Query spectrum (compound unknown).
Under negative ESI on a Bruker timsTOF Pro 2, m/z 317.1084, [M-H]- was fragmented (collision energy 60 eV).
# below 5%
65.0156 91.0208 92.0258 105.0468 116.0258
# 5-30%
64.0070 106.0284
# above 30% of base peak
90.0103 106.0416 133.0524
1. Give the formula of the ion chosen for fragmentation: C15H17N4O2S-
2. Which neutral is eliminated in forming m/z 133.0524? C9H12O2S
3. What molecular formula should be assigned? C15H18N4O2S
4. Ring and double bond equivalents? 9
5. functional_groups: aniline nitrogen, nitrile, sulfonamide, benzene ring, pyrazole
6. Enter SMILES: Cc1ccccc1CS(=O)(=O)Nc1nn(C(C)C)cc1C#N
